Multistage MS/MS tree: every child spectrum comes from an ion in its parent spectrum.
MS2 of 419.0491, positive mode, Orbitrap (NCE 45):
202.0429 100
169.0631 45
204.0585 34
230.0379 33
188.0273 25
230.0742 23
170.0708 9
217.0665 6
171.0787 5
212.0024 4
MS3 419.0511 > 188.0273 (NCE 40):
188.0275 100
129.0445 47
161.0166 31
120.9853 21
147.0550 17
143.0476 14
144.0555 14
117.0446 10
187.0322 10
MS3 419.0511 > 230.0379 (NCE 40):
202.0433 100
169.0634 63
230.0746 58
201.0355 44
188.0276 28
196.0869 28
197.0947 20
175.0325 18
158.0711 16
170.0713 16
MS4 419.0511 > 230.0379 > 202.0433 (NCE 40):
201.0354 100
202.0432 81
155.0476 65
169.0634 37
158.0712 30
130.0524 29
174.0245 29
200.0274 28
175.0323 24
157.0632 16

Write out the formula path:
C19H17Cl2N4OS+ -(C10H11Cl2NO)-> C9H6N3S+
C19H17Cl2N4OS+ -(C8H9Cl2N)-> C11H8N3OS+ -(CO)-> C10H8N3S+
Give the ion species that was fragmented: [M+H]+
Suggest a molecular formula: C19H16Cl2N4OS
Q: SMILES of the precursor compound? Clc1ccc(Cl)cc1NC(=O)CSc1nc2c(cc1C#N)N1CCC2CC1
